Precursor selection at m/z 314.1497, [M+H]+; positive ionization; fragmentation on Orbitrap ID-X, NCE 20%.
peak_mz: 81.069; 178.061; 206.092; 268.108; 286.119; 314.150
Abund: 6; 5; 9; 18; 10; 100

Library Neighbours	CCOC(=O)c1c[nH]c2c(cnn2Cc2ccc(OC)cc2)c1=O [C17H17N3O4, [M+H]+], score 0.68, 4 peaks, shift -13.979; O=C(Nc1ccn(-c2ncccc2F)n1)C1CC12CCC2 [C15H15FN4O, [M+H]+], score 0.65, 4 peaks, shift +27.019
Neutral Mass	313.1426
Candidate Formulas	C17H19N3O3 (-0.7 ppm), C14H23ClF3NO (+1.3 ppm), C12H22F3N3OS (-3.7 ppm); 18 CHNOPSFCl formulas within 5 ppm
Formula	C17H19N3O3
Neutral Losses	C2H4 (ethylene) to 286.119; C2H6O (ethanol) to 268.108
Smiles	CCOC(=O)c1cnn2ccc(NC(=O)C3CC=CCC3)cc12
